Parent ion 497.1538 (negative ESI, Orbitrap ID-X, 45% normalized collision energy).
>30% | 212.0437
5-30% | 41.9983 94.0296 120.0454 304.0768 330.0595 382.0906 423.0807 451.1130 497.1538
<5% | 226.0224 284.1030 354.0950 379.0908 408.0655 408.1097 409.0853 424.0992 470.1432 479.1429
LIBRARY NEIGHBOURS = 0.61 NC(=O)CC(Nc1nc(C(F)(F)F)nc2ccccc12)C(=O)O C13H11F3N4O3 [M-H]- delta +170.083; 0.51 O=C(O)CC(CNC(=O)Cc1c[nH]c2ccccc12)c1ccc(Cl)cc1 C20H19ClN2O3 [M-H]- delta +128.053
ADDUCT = [M-H]-
CANDIDATE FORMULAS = C27H28F2N2OS2 (-0.1 ppm), C23H28ClF5O4 (+2.9 ppm), C24H21F3N6O3 (-3.3 ppm), C19H33ClFN4O4PS (-4.4 ppm); 207 CHNOPSFCl formulas within 5 ppm
FORMULA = C24H21F3N6O3
PRECURSOR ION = C24H20F3N6O3-
DIAGNOSTIC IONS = 41.9983 = cyanate
RDBE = 16
SMILES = CCOCCn1cc(C(=O)Nc2ccc(-n3nc(-c4cccnc4)cc3C(F)(F)F)cn2)ccc1=O
